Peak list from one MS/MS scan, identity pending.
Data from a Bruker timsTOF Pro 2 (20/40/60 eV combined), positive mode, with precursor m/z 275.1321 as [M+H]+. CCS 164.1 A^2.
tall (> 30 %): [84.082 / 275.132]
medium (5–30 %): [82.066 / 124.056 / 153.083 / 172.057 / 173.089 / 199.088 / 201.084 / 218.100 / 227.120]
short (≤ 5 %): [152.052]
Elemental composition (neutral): C11H16F2N4O2. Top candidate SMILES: CCOC(=O)c1nnn(C2CCNCC2)c1C(F)F. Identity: ethyl 5-(difluoromethyl)-1-(piperidin-4-yl)-1H-1,2,3-triazole-4-carboxylate.
